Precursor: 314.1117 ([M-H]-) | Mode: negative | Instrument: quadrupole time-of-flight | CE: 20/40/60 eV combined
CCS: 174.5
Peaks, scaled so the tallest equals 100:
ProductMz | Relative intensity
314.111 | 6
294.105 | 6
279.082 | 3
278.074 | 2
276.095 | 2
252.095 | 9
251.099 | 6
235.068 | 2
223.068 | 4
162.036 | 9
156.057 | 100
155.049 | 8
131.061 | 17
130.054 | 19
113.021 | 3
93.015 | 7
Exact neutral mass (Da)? 315.1183. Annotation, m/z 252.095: C15H11FN3-. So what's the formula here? C17H15F2N3O. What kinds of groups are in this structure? amide; benzene ring; pyridine; imidazole; aryl fluoride. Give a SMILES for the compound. Cc1c(C(=O)NC(C)c2ccc(F)cc2F)ccc2cncn12.
